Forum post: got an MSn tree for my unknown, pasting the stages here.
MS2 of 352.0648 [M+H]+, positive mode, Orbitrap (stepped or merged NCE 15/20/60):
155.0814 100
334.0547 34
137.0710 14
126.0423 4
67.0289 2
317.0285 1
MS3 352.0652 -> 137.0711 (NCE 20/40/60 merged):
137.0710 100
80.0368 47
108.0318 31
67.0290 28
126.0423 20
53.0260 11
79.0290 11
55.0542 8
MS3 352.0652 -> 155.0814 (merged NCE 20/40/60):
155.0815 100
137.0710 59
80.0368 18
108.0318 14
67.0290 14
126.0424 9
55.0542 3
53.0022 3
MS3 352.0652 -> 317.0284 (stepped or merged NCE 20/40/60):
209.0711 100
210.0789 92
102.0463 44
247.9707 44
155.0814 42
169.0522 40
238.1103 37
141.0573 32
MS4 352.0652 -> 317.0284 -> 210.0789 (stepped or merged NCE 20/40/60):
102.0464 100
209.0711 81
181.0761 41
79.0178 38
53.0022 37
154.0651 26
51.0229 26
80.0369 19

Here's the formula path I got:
C15H19BrN3O2+ -(C8H10BrNO)-> C7H9N2O+
C15H19BrN3O2+ -(H5NO)-> C15H14BrN2O+
Which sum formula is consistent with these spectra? C15H18BrN3O2. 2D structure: [nH]1nc(C(=O)NCC(O)c2cccc(Br)c2)cc1CCC.
